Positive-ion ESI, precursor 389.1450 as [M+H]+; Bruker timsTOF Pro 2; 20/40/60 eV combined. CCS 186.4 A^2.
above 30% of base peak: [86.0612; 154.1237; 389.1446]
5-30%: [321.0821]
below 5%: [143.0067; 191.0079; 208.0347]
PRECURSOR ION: C18H24ClF2N2O3+
FRAGMENTS: 321.0821 C13H16ClF2N2O3+; 154.1237 C9H16NO+; 86.0612 C4H8NO+
FORMULA: C18H23ClF2N2O3
GROUPS: amide, tertiary amine, benzene ring, morpholine, aryl chloride
SMILES: O=C(NCc1cc(Cl)ccc1OC(F)F)C1COCCN1C1CCCC1
NAME: N-{[5-chloro-2-(difluoromethoxy)phenyl]methyl}-4-cyclopentylmorpholine-3-carboxamide
